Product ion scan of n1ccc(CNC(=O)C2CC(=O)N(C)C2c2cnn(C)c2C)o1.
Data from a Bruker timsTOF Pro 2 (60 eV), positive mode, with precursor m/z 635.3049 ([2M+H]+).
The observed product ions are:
INTENSE (over 30%): 161.0713 [C9H9N2O+], 192.1141 [C10H14N3O+], 220.1078 [C11H14N3O2+], 259.1199 [C13H15N4O2+]
MODERATE (5 to 30%): 70.0647 [C4H8N+], 98.0606 [C5H8NO+], 135.0928 [C8H11N2+], 163.0855 [C9H11N2O+], 174.1036 [C10H12N3+], 193.1111, 222.0897
Collision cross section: 245.4
